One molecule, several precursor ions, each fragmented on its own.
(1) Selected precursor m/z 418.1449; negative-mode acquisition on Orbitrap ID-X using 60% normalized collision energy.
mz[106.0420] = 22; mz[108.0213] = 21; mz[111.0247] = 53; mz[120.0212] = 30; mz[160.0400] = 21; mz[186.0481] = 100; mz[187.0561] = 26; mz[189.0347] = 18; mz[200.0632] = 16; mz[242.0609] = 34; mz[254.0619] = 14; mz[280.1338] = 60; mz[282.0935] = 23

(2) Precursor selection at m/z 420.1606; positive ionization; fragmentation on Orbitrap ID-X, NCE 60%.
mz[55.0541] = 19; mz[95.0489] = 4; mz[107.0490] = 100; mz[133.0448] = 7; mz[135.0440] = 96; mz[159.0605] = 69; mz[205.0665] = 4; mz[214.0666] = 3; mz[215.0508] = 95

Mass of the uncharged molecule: 419.1522 from 418.1449 as [M-H]-, 419.1533 from 420.1606 as [M+H]+.
1. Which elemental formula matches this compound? C25H22FNO4
2. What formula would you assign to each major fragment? from the [M+H]+ precursor, 215.0508 C13H8FO2+; 159.0605 C11H8F+; 135.0440 C8H7O2+; 107.0490 C7H7O+; 55.0541 C4H7+
3. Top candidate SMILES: O=C(O)c1ccc(CN(CC2CC2)C(=O)c2ccc(Oc3ccccc3F)cc2)cc1
